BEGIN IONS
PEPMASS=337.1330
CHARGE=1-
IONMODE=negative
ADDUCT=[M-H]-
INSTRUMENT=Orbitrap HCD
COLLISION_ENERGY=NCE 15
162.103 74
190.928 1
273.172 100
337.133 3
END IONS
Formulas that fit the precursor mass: C10H23ClN8OS (-0.4 ppm), C10H22F4N4O2S (+0.9 ppm), C15H22N4O3S (-2.9 ppm), C9H21F3N4O6 (-3.1 ppm); 24 CHNOPSFCl formulas within 5 ppm
Neutral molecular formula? C15H22N4O3S
Which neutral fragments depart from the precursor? O2S (sulfur dioxide) to 273.172
Deduced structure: O=S1(=O)N(C)c2cc(C)c(NC(=O)NC3CCCC3)cc2N1C
